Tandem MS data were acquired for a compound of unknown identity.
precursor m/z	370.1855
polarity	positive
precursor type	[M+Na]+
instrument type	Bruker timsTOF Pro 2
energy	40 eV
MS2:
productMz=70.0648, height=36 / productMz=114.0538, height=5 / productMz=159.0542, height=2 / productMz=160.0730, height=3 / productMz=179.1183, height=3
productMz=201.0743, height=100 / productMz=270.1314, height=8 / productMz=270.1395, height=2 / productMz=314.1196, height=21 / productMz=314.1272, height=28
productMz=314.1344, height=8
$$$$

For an [M+Na]+ ion, the uncharged species has mass 370.1855 - 22.9892 = 347.1963 Da.
The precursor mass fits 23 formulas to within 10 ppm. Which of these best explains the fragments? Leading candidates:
C17H25N5O3 +1.6 ppm, 87%
C11H26N9O2P +4.5 ppm, 87%
C16H29NO7 +5.4 ppm, 81%
C12H23F2N9O -8.9 ppm, 83%
Tied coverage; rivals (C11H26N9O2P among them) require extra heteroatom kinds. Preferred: C17H25N5O3, +1.6 ppm, RDBE 8.
Assign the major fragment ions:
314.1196 C13H17N5NaO3+, loss of butene (C4H8)
270.1314 C12H17N5NaO+, loss of a Boc group, as isobutene + CO2 (C5H8O2)
201.0743 C8H10N4NaO+, loss of C9H15NO2
114.0538 C5H8NO2+, loss of C12H17N4NaO
70.0648 C4H8N+, loss of C13H17N4NaO3
Rough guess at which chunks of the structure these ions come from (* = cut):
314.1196 *OC(=O)NC1(c2noc(Cn3nc(C)cc3C)n2)CCC1
270.1314 *NC1(c2noc(Cn3nc(C)cc3C)n2)CCC1
201.0743 *c1noc(Cn2nc(C)cc2C)n1
114.0538 *NC(=O)OC(C)(C)C
The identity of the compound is Cc1cc(C)n(Cc2nc(C3(NC(=O)OC(C)(C)C)CCC3)no2)n1, formula C17H25N5O3.
